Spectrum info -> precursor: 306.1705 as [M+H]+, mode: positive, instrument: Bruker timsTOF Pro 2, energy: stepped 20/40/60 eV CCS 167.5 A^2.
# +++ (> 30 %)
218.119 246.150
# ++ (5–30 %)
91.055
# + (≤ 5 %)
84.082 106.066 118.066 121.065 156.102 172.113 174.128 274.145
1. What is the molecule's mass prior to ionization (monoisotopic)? 305.1627
2. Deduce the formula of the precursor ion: C17H24NO4+
3. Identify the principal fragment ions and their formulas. 274.145 C16H20NO3+; 246.150 C15H20NO2+; 218.119 C13H16NO2+; 91.055 C7H7+
4. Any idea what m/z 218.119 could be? C13H16NO2+
5. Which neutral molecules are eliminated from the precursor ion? CH4O (methanol) to 274.145; C4H8O2 (C4H8O2) to 218.119
6. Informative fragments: 91.055 = benzyl/tropylium
7. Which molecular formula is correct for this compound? C17H23NO4
8. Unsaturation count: 7
9. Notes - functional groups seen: ester, amide, methoxy, benzene ring, piperidine
10. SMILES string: CCOC(=O)C1CCCN(C(=O)C(OC)c2ccccc2)C1
